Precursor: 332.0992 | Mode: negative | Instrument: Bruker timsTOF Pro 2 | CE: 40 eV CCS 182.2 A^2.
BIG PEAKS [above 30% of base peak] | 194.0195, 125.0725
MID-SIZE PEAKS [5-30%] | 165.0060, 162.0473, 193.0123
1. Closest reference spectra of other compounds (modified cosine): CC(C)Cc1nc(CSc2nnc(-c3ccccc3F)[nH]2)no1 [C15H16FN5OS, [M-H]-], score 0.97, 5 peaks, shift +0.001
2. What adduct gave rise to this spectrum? [M-H]-
3. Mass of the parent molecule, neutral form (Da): 333.1060
4. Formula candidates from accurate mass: C15H16FN5OS (+1.6 ppm), C20H13F2N3 (-3.8 ppm), C16H17FN3O2P (+6.7 ppm), C10H19N7O2S2 (+6.9 ppm), C17H14F3N3O (-7.3 ppm); 65 CHNOPSFCl formulas within 10 ppm
5. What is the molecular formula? C15H16FN5OS
6. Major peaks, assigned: 194.0195 C8H5FN3S-, 162.0473 C8H5FN3-, 125.0725 C6H9N2O-
7. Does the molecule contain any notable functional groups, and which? thioether; benzene ring; aryl fluoride
8. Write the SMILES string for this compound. CC(C)(C)c1nc(CSc2nnc(-c3ccccc3F)[nH]2)no1
9. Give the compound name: 5-tert-butyl-3-({[5-(2-fluorophenyl)-4H-1,2,4-triazol-3-yl]sulfanyl}methyl)-1,2,4-oxadiazole
